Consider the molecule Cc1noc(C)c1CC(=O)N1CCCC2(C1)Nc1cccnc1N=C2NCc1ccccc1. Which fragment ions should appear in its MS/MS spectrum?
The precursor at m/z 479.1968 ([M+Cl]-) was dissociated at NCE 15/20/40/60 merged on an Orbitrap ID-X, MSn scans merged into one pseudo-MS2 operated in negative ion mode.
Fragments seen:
ms2 <- data.frame(mz = c(108.0567, 118.0411, 132.0568, 144.0567, 170.0724, 171.0676, 199.0987, 201.1143, 306.1721, 443.2192),
  rel = c(4, 10, 6, 3, 5, 5, 20, 40, 100, 9))
